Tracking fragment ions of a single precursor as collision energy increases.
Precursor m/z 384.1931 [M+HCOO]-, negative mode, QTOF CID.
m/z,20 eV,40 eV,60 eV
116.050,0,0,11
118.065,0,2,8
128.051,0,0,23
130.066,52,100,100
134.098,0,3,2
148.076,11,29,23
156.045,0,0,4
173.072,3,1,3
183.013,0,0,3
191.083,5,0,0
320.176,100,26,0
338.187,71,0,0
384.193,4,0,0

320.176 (C20H22N3O-) rules the low-energy spectrum, and 130.066 (C9H8N-) rules the high-energy one.
Fragments	338.187 C20H24N3O2-, 320.176 C20H22N3O-, 148.076 C9H10NO-, 130.066 C9H8N-, 128.051 C9H6N-, 116.050 C8H6N-
Formula	C20H25N3O2
Smiles	C1c2ccccc2C(NC(=O)NCC(c2cccnc2)C(C)C)C1O
